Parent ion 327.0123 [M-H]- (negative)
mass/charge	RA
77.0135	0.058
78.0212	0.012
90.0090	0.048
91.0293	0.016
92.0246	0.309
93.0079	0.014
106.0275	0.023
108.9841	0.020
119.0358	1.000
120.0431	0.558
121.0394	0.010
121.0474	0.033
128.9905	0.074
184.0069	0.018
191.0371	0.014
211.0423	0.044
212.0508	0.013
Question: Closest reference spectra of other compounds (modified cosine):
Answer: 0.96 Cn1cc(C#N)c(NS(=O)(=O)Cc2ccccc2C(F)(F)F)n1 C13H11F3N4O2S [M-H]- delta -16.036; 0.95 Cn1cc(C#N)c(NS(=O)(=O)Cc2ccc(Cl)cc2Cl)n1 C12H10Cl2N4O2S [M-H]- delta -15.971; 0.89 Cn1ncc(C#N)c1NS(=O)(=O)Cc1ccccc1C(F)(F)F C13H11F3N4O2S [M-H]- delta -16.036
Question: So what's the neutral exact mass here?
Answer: 328.0197
Question: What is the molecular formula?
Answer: C12H10ClFN4O2S
Question: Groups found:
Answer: nitrile; sulfonamide; benzene ring; pyrazole; aryl fluoride; aryl chloride
Question: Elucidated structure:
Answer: c1c(C#N)c(NS(=O)(=O)Cc2ccc(Cl)c(F)c2)nn1C
Question: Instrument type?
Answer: Bruker timsTOF Pro 2
Question: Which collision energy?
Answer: 40 eV
Question: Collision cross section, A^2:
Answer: 180.7
